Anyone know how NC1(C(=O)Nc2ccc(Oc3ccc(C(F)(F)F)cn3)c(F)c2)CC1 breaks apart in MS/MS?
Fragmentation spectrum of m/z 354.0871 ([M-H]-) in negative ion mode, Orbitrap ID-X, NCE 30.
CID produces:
82.0295=6 = C4H4NO-; 162.0170=6 = C6H3F3NO-; 223.0492=22 = C11H6F3N2-; 251.0436=31 = C12H6F3N2O-; 271.0502=100 = C12H7F4N2O-; 354.0880=54 = C16H12F4N3O2-
